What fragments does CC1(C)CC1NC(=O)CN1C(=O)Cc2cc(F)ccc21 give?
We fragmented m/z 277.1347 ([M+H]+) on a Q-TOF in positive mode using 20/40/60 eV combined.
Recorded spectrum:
productMz = 83.0300 | i = 3
productMz = 86.0973 | i = 8
productMz = 109.0452 | i = 34
productMz = 135.0483 | i = 4
productMz = 136.0563 | i = 100
productMz = 164.0512 | i = 48
productMz = 192.0461 | i = 8
